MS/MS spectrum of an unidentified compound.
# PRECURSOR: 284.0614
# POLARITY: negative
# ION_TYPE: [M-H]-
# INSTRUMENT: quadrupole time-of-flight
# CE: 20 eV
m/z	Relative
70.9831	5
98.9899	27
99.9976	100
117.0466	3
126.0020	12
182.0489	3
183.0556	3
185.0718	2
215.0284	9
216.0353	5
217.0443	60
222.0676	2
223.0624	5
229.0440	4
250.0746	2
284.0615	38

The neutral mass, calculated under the [M-H]- assumption, is 284.0614 + 1.0073 = 285.0687 Da.
Mass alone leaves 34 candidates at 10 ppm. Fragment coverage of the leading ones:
C13H11N5OS +0.9 ppm, 100%
C9H16FNO6S +1.5 ppm, 98%
C10H12FN5O2S -3.1 ppm, 100%
C11H16N3O2PS -4.9 ppm, 98%
Fragment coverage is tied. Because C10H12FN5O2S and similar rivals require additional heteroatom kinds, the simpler C13H11N5OS is chosen (+0.9 ppm; RDBE 11).
Taking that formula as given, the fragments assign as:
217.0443 C11H9N2OS-, loss of C2HN3
215.0284 C11H7N2OS-, loss of C2H3N3
99.9976 C2H2N3S-, loss of C11H8N2O
98.9899 C4H3OS-, loss of C9H7N5
These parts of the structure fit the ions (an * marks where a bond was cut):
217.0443 *SC1CCN(c2ccc(C#N)cc2)C1=O
215.0284 *SC1CCN(c2ccc(C#N)cc2)C1=O
99.9976 *Sc1cnn[nH]1
Our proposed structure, N#Cc1ccc(N2CCC(Sc3cnn[nH]3)C2=O)cc1, matches the formula C13H11N5OS.
Isomeric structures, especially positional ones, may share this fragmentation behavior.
